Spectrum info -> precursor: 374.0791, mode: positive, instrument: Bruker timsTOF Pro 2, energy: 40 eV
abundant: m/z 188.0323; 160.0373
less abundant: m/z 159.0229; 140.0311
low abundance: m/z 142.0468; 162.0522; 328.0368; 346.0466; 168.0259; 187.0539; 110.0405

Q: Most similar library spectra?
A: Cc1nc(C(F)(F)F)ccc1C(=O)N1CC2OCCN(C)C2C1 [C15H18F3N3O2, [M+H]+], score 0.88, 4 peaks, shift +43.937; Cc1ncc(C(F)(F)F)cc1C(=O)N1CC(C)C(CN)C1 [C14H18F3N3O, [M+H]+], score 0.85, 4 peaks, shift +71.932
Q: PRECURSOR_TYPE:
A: [M+H]+
Q: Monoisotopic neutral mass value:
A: 373.0708
Q: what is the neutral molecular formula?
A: C15H14F3N3O3S
Q: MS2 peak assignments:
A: 188.0323 C8H5F3NO+; 160.0373 C7H5F3N+; 140.0311 C7H4F2N+
Q: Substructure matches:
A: ester; amide; pyridine; thiazole; trifluoromethyl
Q: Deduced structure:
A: CCOC(=O)c1sc(NC(=O)c2ccc(C(F)(F)F)nc2C)nc1C
